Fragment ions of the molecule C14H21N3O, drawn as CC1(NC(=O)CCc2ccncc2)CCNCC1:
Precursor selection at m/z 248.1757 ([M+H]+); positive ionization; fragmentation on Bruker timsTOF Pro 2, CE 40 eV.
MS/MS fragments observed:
over 30%:
151.0878 [C8H11N2O+] 106.0660 [C7H8N+]
5 to 30%:
98.0975 [C6H12N+]
up to 5%:
134.0610 [C8H8NO+]
